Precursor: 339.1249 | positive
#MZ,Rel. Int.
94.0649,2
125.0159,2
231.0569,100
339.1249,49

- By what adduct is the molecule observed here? [M+H]+
- Neutral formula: C20H19ClN2O
- Fragment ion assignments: 231.0569 C14H12ClO+
- Top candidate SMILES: c1(CNCc2cccnc2)cccc(OCc2ccccc2Cl)c1
- MS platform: Orbitrap ID-X
- Energy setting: 20% (normalized)
